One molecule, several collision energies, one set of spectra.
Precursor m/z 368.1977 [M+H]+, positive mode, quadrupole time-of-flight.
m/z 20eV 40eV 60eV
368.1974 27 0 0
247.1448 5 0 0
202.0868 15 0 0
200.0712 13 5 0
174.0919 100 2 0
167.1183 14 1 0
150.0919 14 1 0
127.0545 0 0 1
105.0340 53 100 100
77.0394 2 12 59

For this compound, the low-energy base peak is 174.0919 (C11H12NO+) and the high-energy base peak is 105.0340 (C7H5O+).
{"fragments": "202.0868 C12H12NO2+, 200.0712 C12H10NO2+, 174.0919 C11H12NO+, 167.1183 C9H15N2O+, 150.0919 C9H12NO+, 105.0340 C7H5O+, 77.0394 C6H5+", "formula": "C21H25N3O3", "smiles": "O=C(c1ccccc1)N1CCCC1c1nc(C2CCOC3(CCC3)C2)no1"}
